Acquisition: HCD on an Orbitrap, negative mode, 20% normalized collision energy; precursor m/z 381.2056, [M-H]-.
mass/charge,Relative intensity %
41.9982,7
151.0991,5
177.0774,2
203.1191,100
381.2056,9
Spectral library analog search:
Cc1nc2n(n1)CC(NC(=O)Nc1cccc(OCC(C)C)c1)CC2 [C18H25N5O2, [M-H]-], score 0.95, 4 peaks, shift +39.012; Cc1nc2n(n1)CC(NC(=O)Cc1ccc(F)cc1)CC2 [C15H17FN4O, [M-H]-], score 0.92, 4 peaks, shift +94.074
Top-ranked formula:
C20H26N6O2
Which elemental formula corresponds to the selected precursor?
C20H25N6O2-
Class-specific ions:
41.9982 = cyanate
Output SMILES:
Cc1nnc2n1CC(NC(=O)Nc1cccc(CN3CCCCC3=O)c1)CC2
